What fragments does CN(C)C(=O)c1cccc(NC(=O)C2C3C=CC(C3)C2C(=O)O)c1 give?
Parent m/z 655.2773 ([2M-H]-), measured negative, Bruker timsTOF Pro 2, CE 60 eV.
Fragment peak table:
5-30%: 119.049 [C8H7O-] 163.039 [C9H7O3-] 163.089 [C9H11N2O-] 309.124 [C18H17N2O3-]. >30%: 217.098 [C12H13N2O2-].
